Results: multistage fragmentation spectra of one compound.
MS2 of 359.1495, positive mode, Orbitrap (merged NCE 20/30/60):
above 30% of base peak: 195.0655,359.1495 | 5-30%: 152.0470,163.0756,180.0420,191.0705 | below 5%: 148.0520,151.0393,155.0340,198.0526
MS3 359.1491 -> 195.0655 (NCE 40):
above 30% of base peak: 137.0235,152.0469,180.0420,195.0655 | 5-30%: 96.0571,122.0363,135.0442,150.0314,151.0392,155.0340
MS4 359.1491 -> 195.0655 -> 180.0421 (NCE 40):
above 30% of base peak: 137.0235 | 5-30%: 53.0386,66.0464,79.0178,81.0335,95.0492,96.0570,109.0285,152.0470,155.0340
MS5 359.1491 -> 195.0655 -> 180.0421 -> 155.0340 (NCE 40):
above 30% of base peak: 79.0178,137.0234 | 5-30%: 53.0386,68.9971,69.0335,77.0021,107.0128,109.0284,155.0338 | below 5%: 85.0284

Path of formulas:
C20H23O6+ -(C10H12O2)-> C10H11O4+ -(CH3)-> C9H8O4+ -(C2H)-> C7H7O4+
Question: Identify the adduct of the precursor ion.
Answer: [M+H]+
Question: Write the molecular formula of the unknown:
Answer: C20H22O6
Question: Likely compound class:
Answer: Linear 1,3-diarylpropanoids
Question: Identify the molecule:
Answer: 3,4,2',4',6'-PENTAMETHOXYCHALCONE
Question: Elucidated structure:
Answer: COc1cc(OC)c(C(=O)C=Cc2ccc(OC)c(OC)c2)c(OC)c1
